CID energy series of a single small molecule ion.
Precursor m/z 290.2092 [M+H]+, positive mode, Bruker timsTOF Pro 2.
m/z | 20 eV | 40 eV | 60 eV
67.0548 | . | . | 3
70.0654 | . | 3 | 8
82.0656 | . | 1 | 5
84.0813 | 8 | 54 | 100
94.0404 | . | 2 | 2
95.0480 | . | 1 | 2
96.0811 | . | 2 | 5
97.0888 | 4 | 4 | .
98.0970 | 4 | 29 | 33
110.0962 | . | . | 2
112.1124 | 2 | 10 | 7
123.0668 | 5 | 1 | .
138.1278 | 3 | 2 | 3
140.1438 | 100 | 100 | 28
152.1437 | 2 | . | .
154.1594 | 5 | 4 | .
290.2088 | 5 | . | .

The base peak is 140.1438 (C9H18N+) when the collision energy is low and 84.0813 (C5H10N+) when it is high.
1. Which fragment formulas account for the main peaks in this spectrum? 140.1438 C9H18N+, 98.0970 C6H12N+, 84.0813 C5H10N+
2. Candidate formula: C14H23N7
3. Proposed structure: CCCCN1CCCCC1CNc1ccc2nnnn2n1
4. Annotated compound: N-[(1-butylpiperidin-2-yl)methyl]-[1,2,3,4]tetrazolo[1,5-b]pyridazin-6-amine
